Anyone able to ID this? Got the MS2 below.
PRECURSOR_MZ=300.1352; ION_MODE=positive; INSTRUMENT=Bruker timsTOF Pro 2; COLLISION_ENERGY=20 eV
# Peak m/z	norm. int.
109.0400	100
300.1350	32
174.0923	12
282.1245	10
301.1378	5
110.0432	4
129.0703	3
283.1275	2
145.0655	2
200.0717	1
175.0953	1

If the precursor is [M+H]+, then M = 300.1352 - 1.0073 = 299.1279 Da.
Against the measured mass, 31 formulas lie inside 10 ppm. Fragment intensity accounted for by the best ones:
C13H18FN3O4 -0.7 ppm, 76%
C16H17N3O3 +3.1 ppm, 84%
C11H18ClN7O +6.0 ppm, 84%
C10H18N7O2P +6.6 ppm, 84%
Candidate C16H17N3O3 preferred (+3.1 ppm, RDBE 10); candidates such as C11H18ClN7O achieve the same coverage only with more heteroatom kinds.
Annotated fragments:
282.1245 C16H16N3O2+, loss of water (H2O)
174.0923 C11H12NO+, loss of C5H6N2O2
109.0400 C5H5N2O+, loss of C11H13NO2
Here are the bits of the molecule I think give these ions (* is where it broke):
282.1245 *C(=O)C1CN(C(=O)c2cnn(C)c2)CC1c1ccccc1
109.0400 *C(=O)c1cnn(C)c1
Assigned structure Cn1cc(C(=O)N2CC(C(=O)O)C(c3ccccc3)C2)cn1; molecular formula C16H17N3O3.
